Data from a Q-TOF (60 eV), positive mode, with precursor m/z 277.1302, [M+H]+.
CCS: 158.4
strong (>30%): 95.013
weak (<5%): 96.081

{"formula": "C13H16N4O3", "fragments": "95.013 C5H3O2+", "smiles": "O=C(c1ccoc1)N1CCCC(O)(Cn2ccnn2)C1", "name": "1-(furan-3-carbonyl)-3-[(1H-1,2,3-triazol-1-yl)methyl]piperidin-3-ol"}
